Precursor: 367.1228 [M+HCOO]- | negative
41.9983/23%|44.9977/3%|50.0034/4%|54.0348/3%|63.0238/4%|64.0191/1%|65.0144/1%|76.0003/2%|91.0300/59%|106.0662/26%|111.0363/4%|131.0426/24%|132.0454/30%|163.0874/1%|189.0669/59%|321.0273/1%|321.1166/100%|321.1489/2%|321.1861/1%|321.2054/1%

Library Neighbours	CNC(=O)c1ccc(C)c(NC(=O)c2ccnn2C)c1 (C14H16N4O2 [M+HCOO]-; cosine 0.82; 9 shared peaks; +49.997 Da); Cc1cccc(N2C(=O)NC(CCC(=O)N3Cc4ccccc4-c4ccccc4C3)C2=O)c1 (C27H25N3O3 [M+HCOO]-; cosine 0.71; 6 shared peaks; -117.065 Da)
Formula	C15H16F2N4O2
Fragments	321.1166 C15H15F2N4O2-; 189.0669 C10H9N2O2-; 132.0454 C8H6NO-; 106.0662 C7H8N-; 91.0300 C5H3N2-
Diagnostic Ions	41.9983 = cyanate
Smiles	CNC(=O)c1ccc(C)c(NC(=O)c2cn(C)nc2C(F)F)c1
Instrument	Orbitrap ID-X, MSn scans merged into one pseudo-MS2
Collision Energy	NCE 15/20/40/60 merged
